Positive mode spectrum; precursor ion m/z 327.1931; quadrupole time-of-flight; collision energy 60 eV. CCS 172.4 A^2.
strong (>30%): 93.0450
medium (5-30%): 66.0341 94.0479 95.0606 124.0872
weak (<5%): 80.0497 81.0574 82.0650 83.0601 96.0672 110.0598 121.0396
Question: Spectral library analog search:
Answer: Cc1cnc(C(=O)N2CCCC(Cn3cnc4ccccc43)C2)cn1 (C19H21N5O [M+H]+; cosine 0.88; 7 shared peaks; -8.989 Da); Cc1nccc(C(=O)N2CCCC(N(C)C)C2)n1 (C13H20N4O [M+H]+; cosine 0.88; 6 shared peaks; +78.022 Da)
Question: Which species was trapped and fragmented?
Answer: [M+H]+
Question: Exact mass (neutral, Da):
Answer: 326.1855
Question: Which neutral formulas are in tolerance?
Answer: C17H22N6O (+1.0 ppm), C14H31FN2OS2 (-1.1 ppm), C14H23FN6O2 (-2.5 ppm), C9H23FN8O4 (+9.8 ppm); 32 CHNOPSFCl formulas within 10 ppm
Question: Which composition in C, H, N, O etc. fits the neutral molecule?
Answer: C17H22N6O
Question: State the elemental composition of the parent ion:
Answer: C17H23N6O+
Question: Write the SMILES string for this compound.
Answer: c1cc(C)nnc1N(C)C1CCN(C(=O)c2ccnc(C)n2)CC1
Question: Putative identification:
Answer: N,6-dimethyl-N-[1-(2-methylpyrimidine-4-carbonyl)piperidin-4-yl]pyridazin-3-amine
